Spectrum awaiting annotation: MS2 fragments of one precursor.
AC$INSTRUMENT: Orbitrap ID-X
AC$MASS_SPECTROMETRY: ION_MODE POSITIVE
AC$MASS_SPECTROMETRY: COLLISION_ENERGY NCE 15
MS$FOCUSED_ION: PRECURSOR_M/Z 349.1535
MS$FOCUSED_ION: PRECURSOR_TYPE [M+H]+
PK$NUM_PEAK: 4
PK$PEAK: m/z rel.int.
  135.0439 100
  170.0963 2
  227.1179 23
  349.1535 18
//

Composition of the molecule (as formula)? C21H20N2O3. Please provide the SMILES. N(Cc1ccc2c(c1)OCO2)C(=O)Cc1cccn1-c1ccc(C)cc1. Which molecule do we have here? N-[(2H-1,3-BENZODIOXOL-5-YL)METHYL]-2-[1-(4-METHYLPHENYL)-1H-PYRROL-2-YL]ACETAMIDE.
